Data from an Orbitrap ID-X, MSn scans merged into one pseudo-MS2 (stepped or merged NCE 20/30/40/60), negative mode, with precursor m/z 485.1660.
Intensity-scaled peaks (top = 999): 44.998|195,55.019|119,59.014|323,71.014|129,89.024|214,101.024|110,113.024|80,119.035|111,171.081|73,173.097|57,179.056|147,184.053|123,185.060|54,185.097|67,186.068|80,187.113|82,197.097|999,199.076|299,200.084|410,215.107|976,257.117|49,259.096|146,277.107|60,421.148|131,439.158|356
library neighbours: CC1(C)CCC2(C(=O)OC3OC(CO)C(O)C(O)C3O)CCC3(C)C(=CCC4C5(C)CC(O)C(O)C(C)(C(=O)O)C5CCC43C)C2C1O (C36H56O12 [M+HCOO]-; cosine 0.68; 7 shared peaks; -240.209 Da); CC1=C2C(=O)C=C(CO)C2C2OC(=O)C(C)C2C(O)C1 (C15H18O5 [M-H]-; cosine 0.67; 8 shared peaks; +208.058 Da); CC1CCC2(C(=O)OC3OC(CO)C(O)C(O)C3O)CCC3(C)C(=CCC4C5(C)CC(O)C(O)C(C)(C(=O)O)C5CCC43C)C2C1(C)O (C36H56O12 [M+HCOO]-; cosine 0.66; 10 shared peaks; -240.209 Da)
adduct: [M+HCOO]-
candidate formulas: C21H28O10 (-1.0 ppm), C26H24N4OS (+1.6 ppm), C17H30ClF5N2OS (-2.2 ppm), C12H22F2N10O6 (-3.2 ppm); 105 CHNOPSFCl formulas within 5 ppm
formula: C21H28O10
precursor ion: C22H29O12-
fragments: 215.107 C14H15O2-, 200.084 C13H12O2-, 197.097 C14H13O-
np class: Terpenoids; Sesquiterpenoids
smiles: CC1=C2C(=O)C=C(COC3OC(CO)C(O)C(O)C3O)C2C2OC(=O)C(C)C2C(O)C1
name: Cichorioside B
reported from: Cichorium intybus, Cichorium endivia, among others
